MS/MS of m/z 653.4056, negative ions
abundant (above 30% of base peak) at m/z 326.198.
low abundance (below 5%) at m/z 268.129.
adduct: [2M-H]-
formula: C18H25N5O
fragments: 326.198 C18H24N5O-
instrument: Bruker timsTOF Pro 2
collision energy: 40 eV
ccs: 258.7
